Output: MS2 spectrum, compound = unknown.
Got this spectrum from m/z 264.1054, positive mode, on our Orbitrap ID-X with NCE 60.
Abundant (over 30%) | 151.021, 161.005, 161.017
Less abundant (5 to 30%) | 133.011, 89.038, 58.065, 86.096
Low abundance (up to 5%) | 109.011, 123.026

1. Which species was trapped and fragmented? [M+H]+
2. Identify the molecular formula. C14H17NO2S
3. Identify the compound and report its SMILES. CCN(CC(C)O)C(=O)c1ccc2sccc2c1
